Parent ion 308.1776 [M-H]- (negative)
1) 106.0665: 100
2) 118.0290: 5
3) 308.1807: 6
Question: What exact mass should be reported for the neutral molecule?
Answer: 309.1841
Question: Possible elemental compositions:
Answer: C11H25ClFN7 (+1.5 ppm), C19H23N3O (+2.5 ppm), C17H28NO2P (-2.9 ppm), C15H29ClFNO2 (-7.1 ppm); 15 CHNOPSFCl formulas within 10 ppm
Question: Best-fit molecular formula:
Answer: C19H23N3O
Question: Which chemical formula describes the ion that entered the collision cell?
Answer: C19H22N3O-
Question: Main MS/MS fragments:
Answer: 118.0290 C7H4NO-, 106.0665 C7H8N-
Question: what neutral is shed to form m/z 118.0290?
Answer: C12H18N2
Question: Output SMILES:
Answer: CN(c1ccccc1)C1CCN(C(=O)Nc2ccccc2)CC1
Question: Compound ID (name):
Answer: 4-[methyl(phenyl)amino]-N-phenylpiperidine-1-carboxamide
Question: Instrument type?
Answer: Bruker timsTOF Pro 2
Question: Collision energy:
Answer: 40 eV
Question: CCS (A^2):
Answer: 185.3
